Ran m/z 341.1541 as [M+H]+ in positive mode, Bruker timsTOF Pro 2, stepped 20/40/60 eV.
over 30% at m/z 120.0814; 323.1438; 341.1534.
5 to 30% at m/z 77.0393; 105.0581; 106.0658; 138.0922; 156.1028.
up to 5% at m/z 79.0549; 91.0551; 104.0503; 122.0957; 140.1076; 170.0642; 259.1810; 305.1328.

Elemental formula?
C16H24N2O4S
Structure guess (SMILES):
CN(C)c1cccc(S(=O)(=O)N2CCC(CCC(=O)O)CC2)c1
